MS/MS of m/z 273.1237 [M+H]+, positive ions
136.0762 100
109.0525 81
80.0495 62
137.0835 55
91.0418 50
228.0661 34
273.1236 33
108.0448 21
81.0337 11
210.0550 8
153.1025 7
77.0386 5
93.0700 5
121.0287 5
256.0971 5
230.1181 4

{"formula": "C15H16N2O3", "fragments": "136.0762 C8H10NO+, 109.0525 C6H7NO+, 80.0495 C5H6N+", "smiles": "CCOc1cccc(COc2ccc(C(N)=O)cc2)n1", "name": "4-[(6-ethoxypyridin-2-yl)methoxy]benzamide", "instrument": "Bruker timsTOF Pro 2", "collision_energy": "20/40/60 eV combined", "ccs": "167.7"}
